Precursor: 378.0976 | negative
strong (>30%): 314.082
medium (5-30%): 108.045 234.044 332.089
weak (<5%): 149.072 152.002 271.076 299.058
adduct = [M+HCOO]-
candidate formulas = C15H16ClN5O2 (+0.4 ppm), C13H17F6NS (+2.4 ppm), C9H17F2N3O8 (+3.1 ppm), C13H20NO7P (+5.0 ppm), C10H24NO7PS (-5.1 ppm); 73 CHNOPSFCl formulas within 10 ppm
formula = C15H16ClN5O2
fragments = 332.089 C15H15ClN5O2-, 314.082 C15H13ClN5O-, 271.076 C14H12ClN4-, 234.044 C11H9ClN3O-, 108.045 C6H6NO-
neutral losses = CH2O2 (formic acid from the adduct) to 332.089
groups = alcohol, nitrile, pyridine, piperidine, aryl chloride
smiles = n1c(N2CCCC(O)(Cc3nc(C)no3)C2)ccc(Cl)c1C#N
instrument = Bruker timsTOF Pro 2
collision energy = 20/40/60 eV combined
ccs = 188.9
